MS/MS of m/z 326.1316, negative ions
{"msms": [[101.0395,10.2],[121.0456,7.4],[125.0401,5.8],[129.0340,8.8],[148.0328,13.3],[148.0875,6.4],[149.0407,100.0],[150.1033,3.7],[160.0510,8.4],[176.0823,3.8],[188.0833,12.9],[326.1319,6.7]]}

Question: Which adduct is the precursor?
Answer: [M-H]-
Question: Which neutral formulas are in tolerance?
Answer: C18H18FN3O2 (+1.7 ppm), C15H19F2N3O3 (-1.7 ppm), C16H17F4N3 (+9.2 ppm), C8H22ClN9OS (+9.8 ppm); 40 CHNOPSFCl formulas within 10 ppm
Question: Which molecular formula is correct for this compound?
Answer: C18H18FN3O2
Question: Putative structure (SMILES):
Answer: Cc1ccc(F)c2oc(C(=O)N3CCCC(c4ncc[nH]4)C3)cc12
Question: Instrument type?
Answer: Bruker timsTOF Pro 2
Question: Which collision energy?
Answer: 40 eV
Question: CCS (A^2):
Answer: 176.0
